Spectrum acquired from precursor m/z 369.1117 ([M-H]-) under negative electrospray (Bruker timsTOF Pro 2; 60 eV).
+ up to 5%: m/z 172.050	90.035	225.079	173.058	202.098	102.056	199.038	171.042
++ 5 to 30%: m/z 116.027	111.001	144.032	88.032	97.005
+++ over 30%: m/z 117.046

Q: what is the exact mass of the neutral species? 370.1197. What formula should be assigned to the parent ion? C19H18ClN4O2-. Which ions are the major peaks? 117.046 C7H5N2-, 111.001 C6H4Cl-, 88.032 C7H4-. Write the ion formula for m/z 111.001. C6H4Cl-. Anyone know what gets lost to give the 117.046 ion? C12H13ClN2O2. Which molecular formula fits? C19H19ClN4O2. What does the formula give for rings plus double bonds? 12. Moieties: amide; benzene ring; pyrazole; aryl chloride. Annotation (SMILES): CCN(CC(=O)NCc1ccc(Cl)cc1)C(=O)c1n[nH]c2ccccc12.
